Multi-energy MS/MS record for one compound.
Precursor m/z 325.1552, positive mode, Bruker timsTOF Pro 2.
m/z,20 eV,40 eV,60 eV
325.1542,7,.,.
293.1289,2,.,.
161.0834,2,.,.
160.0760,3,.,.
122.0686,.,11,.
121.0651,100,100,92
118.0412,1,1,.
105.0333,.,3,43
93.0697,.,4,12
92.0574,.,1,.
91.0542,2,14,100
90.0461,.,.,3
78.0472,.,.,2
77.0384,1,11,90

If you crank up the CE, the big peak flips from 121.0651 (C8H9O+) to 91.0542 (C7H7+).
adduct: [M+H]+
fragments: 121.0651 C8H9O+; 105.0333 C7H5O+; 93.0697 C7H9+; 91.0542 C7H7+; 77.0384 C6H5+
formula: C19H20N2O3
smiles: COC(c1ccccc1)c1nnc(COc2cc(C)cc(C)c2)o1
